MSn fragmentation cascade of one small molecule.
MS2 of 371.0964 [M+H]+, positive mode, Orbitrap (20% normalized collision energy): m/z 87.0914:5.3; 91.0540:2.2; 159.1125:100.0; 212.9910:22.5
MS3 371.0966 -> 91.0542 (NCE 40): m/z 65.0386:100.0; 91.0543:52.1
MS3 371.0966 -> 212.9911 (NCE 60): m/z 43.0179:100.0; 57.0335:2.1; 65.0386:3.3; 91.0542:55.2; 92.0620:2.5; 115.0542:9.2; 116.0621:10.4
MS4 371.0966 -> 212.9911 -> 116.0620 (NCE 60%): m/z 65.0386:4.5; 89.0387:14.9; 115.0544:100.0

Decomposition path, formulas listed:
C16H24BrN2O3+ -(C7H14N2O2)-> C9H10BrO+ -(BrH2O)-> C9H8+
formula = C16H23BrN2O3
smiles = CC(O)C(=O)N1CCN(C(C)(CO)c2ccc(Br)cc2)CC1
